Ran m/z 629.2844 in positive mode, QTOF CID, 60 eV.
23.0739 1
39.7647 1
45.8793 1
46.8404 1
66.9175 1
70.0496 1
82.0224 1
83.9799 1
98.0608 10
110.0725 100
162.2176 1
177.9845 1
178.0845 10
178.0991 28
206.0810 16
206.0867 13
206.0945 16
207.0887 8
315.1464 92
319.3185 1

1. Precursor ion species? [2M+H]+
2. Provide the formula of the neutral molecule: C16H18N4O3
3. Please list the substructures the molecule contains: amide, lactam, phenol, benzene ring, pyrazole
4. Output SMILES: Cn1cc(N2CC(C(=O)Nc3cccc(O)c3)CCC2=O)cn1
5. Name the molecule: N-(3-hydroxyphenyl)-1-(1-methyl-1H-pyrazol-4-yl)-6-oxopiperidine-3-carboxamide
